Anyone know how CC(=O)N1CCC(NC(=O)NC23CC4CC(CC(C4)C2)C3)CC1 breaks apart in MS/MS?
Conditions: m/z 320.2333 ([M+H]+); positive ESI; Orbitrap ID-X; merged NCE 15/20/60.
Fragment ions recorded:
- Tall (over 30%): 84.0805 [C5H10N+] / 135.1167 [C10H15+] / 143.1177 [C7H15N2O+]
- Medium (5 to 30%): 126.0911 [C7H12NO+]
- Short (up to 5%): 79.0540 [C6H7+] / 93.0696 [C7H9+] / 107.0853 [C8H11+] / 320.2341 [C18H30N3O2+]
